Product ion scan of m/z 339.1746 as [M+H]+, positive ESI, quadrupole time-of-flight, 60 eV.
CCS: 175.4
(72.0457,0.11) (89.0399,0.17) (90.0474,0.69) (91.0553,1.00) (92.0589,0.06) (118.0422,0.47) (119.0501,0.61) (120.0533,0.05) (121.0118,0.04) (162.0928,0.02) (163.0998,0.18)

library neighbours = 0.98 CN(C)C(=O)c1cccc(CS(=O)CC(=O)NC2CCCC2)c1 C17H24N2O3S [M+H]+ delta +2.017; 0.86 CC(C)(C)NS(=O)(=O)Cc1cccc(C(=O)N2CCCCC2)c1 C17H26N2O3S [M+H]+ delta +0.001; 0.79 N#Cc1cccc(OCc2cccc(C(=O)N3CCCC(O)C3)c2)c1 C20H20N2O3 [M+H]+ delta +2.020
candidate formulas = C25H22O (+0.8 ppm), C17H26N2O3S (+2.7 ppm), C14H25ClF2N4O (-3.5 ppm), C22H26OS (-9.2 ppm), C16H25F3O4 (-9.4 ppm); 43 CHNOPSFCl formulas within 10 ppm
formula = C17H26N2O3S
fragments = 163.0998 C10H13NO+, 121.0118 C7H5S+, 119.0501 C8H7O+, 118.0422 C8H6O+, 91.0553 C7H7+, 90.0474 C7H6+, 89.0399 C7H5+, 72.0457 C3H6NO+
diagnostic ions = 91.0553 = benzyl/tropylium
smiles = CCC(CC)NC(=O)CS(=O)Cc1cccc(C(=O)N(C)C)c1
